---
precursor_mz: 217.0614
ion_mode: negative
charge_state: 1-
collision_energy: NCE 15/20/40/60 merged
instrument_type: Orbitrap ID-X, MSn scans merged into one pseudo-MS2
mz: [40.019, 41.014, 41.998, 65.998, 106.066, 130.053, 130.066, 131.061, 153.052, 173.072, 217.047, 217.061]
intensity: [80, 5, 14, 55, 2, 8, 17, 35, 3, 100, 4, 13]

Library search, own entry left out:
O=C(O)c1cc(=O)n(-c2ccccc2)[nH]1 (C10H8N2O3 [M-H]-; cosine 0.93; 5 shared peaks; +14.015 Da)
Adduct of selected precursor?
[M-H]-
Candidate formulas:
C9H12F2N2S (-1.1 ppm), C6H11ClN6O (+1.8 ppm), C11H10N2O3 (-2.1 ppm), C6H10F4N2O2 (+3.8 ppm); 6 CHNOPSFCl formulas within 5 ppm
So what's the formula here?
C11H10N2O3
For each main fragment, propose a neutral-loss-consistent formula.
173.072 C10H9N2O-, 131.061 C8H7N2-, 130.053 C8H6N2-, 65.998 C3NO-, 41.998 CNO-
Structure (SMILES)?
c1(-n2[nH]c(C(=O)O)cc2=O)ccc(C)cc1
Chemical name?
1-(4-methylphenyl)-5-oxo-2,5-dihydro-1H-pyrazole-3-carboxylic acid
